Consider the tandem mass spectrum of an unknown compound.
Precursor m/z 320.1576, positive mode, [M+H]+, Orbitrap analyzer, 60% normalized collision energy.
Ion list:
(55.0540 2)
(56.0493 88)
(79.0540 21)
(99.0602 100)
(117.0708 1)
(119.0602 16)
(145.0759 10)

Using [M+H]+, the arithmetic 320.1576 - 1.0073 gives 319.1503 Da for M.
Elemental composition C17H19F2N3O (+2.2 ppm, RDBE 9), picked from 15 formulas within 5 ppm.
MS2 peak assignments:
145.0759 C9H9N2+, loss of C8H11F2NO
119.0602 C7H7N2+, loss of C10H13F2NO
99.0602 C6H8F+, loss of C11H12FN3O
79.0540 C6H7+, loss of C11H13F2N3O
56.0493 C3H6N+, loss of C14H14F2N2O
Output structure O=C(C1CCC(F)(F)CC1)N1CC(n2cnc3ccccc32)C1, formula C17H19F2N3O.
